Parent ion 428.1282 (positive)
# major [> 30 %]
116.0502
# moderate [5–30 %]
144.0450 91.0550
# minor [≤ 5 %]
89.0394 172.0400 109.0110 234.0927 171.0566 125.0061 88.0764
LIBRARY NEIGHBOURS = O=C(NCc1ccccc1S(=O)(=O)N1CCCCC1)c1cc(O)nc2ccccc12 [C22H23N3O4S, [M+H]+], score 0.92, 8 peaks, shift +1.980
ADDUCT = [M+H]+
FORMULA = C21H21N3O5S
PRECURSOR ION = C21H22N3O5S+
DIAGNOSTIC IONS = 91.0550 = benzyl/tropylium
GROUPS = amide, sulfonamide, benzene ring, pyridine, morpholine
SMILES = O=C(NCc1ccccc1S(=O)(=O)N1CCOCC1)c1cc(O)nc2ccccc12
INSTRUMENT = Bruker timsTOF Pro 2
COLLISION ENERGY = 60 eV
CCS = 198.8
